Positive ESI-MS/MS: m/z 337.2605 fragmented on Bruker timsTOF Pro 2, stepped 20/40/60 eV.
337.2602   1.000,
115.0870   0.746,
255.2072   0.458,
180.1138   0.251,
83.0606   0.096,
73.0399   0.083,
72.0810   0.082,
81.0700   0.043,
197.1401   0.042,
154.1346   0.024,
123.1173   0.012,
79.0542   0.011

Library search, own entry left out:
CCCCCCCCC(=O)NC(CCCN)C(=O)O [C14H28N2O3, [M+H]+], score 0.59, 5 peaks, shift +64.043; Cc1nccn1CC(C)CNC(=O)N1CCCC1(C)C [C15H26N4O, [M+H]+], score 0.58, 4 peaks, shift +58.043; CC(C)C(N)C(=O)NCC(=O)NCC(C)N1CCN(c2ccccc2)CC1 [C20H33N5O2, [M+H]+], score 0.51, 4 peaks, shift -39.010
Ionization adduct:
[M+H]+
Which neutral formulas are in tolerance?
C15H33FN4O3 (-1.3 ppm), C18H32N4O2 (+2.1 ppm), C13H33ClN8 (+4.6 ppm), C15H36N4O2S (-8.0 ppm); 12 CHNOPSFCl formulas within 10 ppm
Predicted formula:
C18H32N4O2
For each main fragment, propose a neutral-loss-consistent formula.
255.2072 C14H27N2O2+, 180.1138 C9H14N3O+, 115.0870 C5H11N2O+, 83.0606 C4H7N2+, 73.0399 C2H5N2O+
RDBE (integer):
5
Structure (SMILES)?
Cc1nccn1CC(C)CNC(=O)NC(C)(CO)C1CCCCC1
